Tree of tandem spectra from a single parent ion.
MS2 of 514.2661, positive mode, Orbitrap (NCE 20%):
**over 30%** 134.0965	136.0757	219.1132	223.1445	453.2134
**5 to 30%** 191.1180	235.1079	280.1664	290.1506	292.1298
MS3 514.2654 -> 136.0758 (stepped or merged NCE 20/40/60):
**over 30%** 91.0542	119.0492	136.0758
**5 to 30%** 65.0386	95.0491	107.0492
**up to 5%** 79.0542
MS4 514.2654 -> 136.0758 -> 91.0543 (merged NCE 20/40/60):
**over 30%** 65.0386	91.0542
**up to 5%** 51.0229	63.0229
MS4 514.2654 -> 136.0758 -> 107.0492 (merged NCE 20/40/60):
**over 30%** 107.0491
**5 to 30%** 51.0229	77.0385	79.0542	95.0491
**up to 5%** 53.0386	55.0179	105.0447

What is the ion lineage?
C26H36N5O6+ -(C18H26N4O5)-> C8H10NO+ -(CH3NO)-> C7H7+
C26H36N5O6+ -(C18H26N4O5)-> C8H10NO+ -(CH3N)-> C7H7O+
Adduct: [M+H]+. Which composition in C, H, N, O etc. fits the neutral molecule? C26H35N5O6. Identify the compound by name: DAMGO. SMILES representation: C(CO)NC(=O)C(Cc1ccccc1)N(C)C(=O)CNC(=O)C(C)NC(=O)C(N)Cc1ccc(O)cc1.
